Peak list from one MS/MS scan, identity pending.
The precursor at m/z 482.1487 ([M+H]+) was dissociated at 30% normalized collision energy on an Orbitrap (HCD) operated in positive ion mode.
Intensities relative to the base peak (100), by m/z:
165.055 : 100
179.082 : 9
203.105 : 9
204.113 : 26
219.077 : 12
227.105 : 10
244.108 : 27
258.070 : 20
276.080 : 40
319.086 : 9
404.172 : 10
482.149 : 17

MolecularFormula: C23H23N5O5S
Predicted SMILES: COc1ccc(-c2nnc(SCC(=O)Nc3c(C)n(C)n(-c4ccccc4)c3=O)o2)cc1OC
